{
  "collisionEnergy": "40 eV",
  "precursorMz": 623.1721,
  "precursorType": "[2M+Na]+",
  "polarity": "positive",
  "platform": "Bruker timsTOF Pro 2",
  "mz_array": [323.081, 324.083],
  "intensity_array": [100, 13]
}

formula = C16H13FN2O3
